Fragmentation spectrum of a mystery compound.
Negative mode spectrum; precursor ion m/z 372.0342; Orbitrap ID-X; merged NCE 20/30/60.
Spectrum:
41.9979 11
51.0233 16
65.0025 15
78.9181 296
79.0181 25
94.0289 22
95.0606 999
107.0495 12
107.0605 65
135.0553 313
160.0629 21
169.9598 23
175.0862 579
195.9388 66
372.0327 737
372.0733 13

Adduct [M-H]- -> M = 372.0342 + 1.0073 = 373.0415 Da
The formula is C17H16BrN3O2 (-3.0 ppm, RDBE 11).
Top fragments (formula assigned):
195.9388 C7H3BrNO-, loss of C10H12N2O
175.0862 C10H11N2O-, loss of C7H4BrNO
107.0605 C6H7N2-, loss of C11H8BrNO2
95.0606 C5H7N2-, loss of C12H8BrNO2
78.9181 Br-, loss of C17H15N3O2; bromide
The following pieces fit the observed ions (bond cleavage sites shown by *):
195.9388 *C(=O)Nc1cccc(Br)c1
175.0862 *c1ccc(Cn2nc(C)cc2C)o1
107.0605 *Cn1nc(C)cc1C
95.0606 *n1nc(C)cc1C
ID: Cc1cc(C)n(Cc2ccc(C(=O)Nc3cccc(Br)c3)o2)n1  FORMULA: C17H16BrN3O2
